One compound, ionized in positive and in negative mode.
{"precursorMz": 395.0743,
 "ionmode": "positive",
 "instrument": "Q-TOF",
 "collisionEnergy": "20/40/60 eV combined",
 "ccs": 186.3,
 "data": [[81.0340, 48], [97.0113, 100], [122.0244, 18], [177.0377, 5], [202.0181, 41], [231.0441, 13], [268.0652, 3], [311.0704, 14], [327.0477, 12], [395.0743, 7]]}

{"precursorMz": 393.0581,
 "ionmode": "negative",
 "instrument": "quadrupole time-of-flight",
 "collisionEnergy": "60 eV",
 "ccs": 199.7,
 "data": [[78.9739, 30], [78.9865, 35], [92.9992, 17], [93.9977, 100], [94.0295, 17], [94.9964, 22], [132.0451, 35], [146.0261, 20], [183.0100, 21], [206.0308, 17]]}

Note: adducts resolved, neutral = 394.0670 from 395.0743 as [M+H]+; 394.0654 from 393.0581 as [M-H]-.
Which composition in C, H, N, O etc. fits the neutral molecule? C17H18N2O5S2
What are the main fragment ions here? from the [M+H]+ precursor, 311.0704 C13H15N2O5S+; 202.0181 C7H8NO4S+; 122.0244 C6H4NO2+; 97.0113 C5H5S+; 81.0340 C5H5O+
In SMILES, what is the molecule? CS(=O)(=O)NCc1ccc(C(=O)N(Cc2ccco2)Cc2cccs2)o1
